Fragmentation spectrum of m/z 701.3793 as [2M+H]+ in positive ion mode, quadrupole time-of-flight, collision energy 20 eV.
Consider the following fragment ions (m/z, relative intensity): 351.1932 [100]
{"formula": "C19H22N6O", "fragments": "351.1932 C19H23N6O+"}
